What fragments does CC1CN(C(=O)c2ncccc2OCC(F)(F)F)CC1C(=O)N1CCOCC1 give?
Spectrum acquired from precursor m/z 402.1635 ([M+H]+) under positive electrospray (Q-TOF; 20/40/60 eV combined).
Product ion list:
84.025 / 39, 96.025 / 39, 112.020 / 29, 156.026 / 95, 176.033 / 663, 204.027 / 345, 315.096 / 31, 402.165 / 999
CCS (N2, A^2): 188.4
